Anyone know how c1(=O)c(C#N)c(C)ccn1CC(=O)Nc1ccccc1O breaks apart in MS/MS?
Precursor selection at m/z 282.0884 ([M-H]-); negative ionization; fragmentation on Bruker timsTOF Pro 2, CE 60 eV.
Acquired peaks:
s (>30%) | 133.041 [C7H5N2O-] 108.045 [C6H6NO-]
m (5-30%) | 134.025 [C7H4NO2-] 107.038 [C6H5NO-] 105.046 [C6H5N2-] 118.030 [C7H4NO-]
w (<5%) | 89.014 [C5HN2-] 132.033 [C7H4N2O-]
Ion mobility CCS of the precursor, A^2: 167.4
